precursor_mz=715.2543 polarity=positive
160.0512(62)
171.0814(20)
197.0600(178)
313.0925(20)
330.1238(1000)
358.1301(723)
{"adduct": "[2M+H]+", "neutral_mass": "357.1226", "formula": "C20H15N5O2", "smiles": "O=C(Nc1cccc(-c2nnn[nH]2)c1)c1cccc(Oc2ccccc2)c1", "instrument": "Bruker timsTOF Pro 2", "collision_energy": "40 eV", "ccs": "261.9"}
